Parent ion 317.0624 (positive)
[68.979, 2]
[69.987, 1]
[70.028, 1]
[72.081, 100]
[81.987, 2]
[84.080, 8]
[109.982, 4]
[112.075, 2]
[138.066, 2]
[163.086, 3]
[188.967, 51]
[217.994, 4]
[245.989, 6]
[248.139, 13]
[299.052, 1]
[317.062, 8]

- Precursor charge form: [M+H]+
- Formula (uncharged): C12H16N2O4S2
- RDBE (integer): 6
- What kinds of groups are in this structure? amide; sulfone; pyrrolidine; thiophene
- Elucidated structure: CS(=O)(=O)c1cc(C(=O)NCC(=O)N2CCCC2)cs1
- MS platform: Orbitrap ID-X
- Which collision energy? stepped or merged NCE 15/20/60
